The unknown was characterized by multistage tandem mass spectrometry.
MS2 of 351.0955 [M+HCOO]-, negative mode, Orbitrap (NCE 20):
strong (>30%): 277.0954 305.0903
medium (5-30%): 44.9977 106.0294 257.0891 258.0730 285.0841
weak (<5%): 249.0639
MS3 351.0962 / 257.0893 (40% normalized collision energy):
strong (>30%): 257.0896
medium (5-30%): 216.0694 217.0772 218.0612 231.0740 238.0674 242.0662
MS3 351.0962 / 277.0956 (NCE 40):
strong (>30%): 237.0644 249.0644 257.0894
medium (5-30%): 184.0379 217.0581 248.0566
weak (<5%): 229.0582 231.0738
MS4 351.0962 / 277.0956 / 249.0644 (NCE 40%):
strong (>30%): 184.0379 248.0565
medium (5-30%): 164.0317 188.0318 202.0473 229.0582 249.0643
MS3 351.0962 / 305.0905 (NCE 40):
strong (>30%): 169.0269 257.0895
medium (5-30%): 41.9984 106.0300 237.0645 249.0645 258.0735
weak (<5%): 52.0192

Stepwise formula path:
C17H14F3N2O3-, minus C2H3FO3 gives C15H11F2N2-
C17H14F3N2O3-, minus C2H2O3 gives C15H12F3N2-, minus C2H4 gives C13H8F3N2-
C17H14F3N2O3-, minus CH2O2 gives C16H12F3N2O-
FORMULA	C16H13F3N2O
NAME	2-(1-cyanocyclopropyl)-N-{3-[4-(trifluoromethyl)phenyl]prop-2-yn-1-yl}acetamide
SMILES	N#CC1(CC(=O)NCC#Cc2ccc(C(F)(F)F)cc2)CC1
